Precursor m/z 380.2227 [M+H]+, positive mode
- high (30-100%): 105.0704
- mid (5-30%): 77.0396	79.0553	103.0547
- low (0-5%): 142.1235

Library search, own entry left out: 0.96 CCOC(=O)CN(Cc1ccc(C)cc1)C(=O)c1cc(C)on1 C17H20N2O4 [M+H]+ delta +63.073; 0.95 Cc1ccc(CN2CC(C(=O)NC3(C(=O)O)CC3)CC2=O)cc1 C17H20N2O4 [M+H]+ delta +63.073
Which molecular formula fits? C24H29NO3
Which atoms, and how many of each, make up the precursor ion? C24H30NO3+
Fragment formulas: 142.1235 C8H16NO+, 105.0704 C8H9+, 103.0547 C8H7+, 79.0553 C6H7+, 77.0396 C6H5+
What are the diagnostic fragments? 77.0396 = phenyl
Any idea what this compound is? 2-{3-[(3-methylphenyl)methoxy]phenyl}-1-{7-oxa-2-azaspiro[4.5]decan-2-yl}ethan-1-one
Annotated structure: c1cc(CC(=O)N2CCC3(CCCOC3)C2)cc(OCc2cccc(C)c2)c1
MS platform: Bruker timsTOF Pro 2
CE: 60 eV
CCS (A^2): 198.0
